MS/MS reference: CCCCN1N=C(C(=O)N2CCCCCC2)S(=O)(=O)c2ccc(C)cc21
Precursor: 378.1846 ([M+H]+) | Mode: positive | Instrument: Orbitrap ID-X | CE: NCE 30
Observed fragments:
Dominant: 126.0910 [C7H12NO+] 166.0321 [C8H8NOS+] | Intermediate: 120.0806 [C8H10N+] 138.0370 [C7H8NS+] 190.0686 [C11H12NS+] 207.0953 [C11H15N2S+] 297.0913 378.1862 [C19H28N3O3S+]
